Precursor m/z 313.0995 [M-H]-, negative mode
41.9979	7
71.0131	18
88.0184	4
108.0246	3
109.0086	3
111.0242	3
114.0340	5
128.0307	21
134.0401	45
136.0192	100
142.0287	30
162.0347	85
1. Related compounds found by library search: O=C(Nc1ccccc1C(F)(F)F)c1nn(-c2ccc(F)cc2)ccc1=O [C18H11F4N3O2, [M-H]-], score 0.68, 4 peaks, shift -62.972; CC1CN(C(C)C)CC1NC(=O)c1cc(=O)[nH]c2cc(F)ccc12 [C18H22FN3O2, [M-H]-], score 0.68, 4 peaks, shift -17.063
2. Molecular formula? C14H16F2N2O4
3. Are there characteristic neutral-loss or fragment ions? 41.9979 = cyanate
4. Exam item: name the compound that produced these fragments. 4-((2,4-difluorophenyl)amino)-2-morpholino-4-oxobutanoic acid
5. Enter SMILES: O=C(CC(C(=O)O)N1CCOCC1)Nc1ccc(F)cc1F
6. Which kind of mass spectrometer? Orbitrap ID-X
7. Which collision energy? 60% (normalized)
